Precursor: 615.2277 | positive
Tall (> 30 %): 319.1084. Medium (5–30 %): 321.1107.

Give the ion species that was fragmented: [2M+Na]+. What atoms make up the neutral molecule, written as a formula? C14H20N2O3S. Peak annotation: 319.1084 C14H20N2NaO3S+. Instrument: Bruker timsTOF Pro 2. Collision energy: 20 eV. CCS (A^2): 238.8.
